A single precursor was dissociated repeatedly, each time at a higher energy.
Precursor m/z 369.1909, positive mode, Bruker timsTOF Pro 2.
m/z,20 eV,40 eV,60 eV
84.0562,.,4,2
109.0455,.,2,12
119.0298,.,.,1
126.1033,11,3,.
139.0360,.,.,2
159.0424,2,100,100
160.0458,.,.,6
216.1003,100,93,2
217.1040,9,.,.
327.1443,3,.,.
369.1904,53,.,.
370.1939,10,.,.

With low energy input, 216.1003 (C11H13F3N+) is the prominent product ion; with high energy input, 159.0424 (C8H6F3+) is.
1. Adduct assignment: [M+H]+
2. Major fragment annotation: 216.1003 C11H13F3N+, 159.0424 C8H6F3+, 126.1033 C6H12N3+
3. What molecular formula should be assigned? C18H23F3N4O
4. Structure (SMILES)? CC(C(=O)Nc1ccnn1C(C)C)N(C)Cc1ccc(C(F)(F)F)cc1
